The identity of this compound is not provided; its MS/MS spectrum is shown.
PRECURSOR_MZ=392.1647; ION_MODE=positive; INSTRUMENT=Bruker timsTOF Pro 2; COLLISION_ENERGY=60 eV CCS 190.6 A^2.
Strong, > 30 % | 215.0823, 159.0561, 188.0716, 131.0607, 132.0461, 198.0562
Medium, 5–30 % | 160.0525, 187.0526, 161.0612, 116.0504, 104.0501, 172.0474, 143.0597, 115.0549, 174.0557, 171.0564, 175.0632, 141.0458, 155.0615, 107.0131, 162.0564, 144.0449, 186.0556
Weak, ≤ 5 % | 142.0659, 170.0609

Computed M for [M+H]+: 392.1647 - 1.0073 = 391.1574
105 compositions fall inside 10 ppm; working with C19H25N3O4S (+2.2 ppm; RDBE 9).
Identify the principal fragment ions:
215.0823 C12H11N2O2+, loss of C7H15NO2S
198.0562 C12H8NO2+, loss of C7H18N2O2S
171.0564 C10H7N2O+, loss of C9H19NO3S
159.0561 C9H7N2O+, loss of C10H19NO3S
143.0597 C9H7N2+, loss of C10H19NO4S
132.0461 C5H10NOS+, loss of C14H16N2O3
131.0607 C8H7N2+, loss of C11H19NO4S
Each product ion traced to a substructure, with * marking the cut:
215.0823 *Cc1c[nH]nc1-c1ccc2c(c1)OCCO2
In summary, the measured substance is CCS(=O)(=O)C1CCN(Cc2c[nH]nc2-c2ccc3c(c2)OCCO3)CC1, of composition C19H25N3O4S.
